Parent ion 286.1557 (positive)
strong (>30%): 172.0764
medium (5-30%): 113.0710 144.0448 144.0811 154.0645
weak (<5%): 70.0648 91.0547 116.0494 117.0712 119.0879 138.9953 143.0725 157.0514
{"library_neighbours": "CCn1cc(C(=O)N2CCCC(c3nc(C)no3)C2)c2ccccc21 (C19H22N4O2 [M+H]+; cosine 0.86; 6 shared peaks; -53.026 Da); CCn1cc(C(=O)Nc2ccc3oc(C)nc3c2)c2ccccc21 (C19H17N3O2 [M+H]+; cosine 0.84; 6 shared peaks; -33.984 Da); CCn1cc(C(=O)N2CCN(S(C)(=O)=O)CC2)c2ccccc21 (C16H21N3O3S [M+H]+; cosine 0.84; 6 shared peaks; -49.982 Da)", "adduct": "[M+H]+", "formula": "C16H19N3O2", "fragments": "172.0764 C11H10NO+, 154.0645 C11H8N+, 144.0811 C10H10N+, 144.0448 C9H6NO+, 116.0494 C8H6N+, 113.0710 C5H9N2O+, 70.0648 C4H8N+", "groups": "amide, lactam, benzene ring, indole, piperazine", "smiles": "CCn1c(C(=O)N2CC(=O)NC(C)C2)cc2ccccc21", "name": "4-(1-ethyl-1H-indole-2-carbonyl)-6-methylpiperazin-2-one", "instrument": "Bruker timsTOF Pro 2", "collision_energy": "40 eV", "ccs": "166.8"}
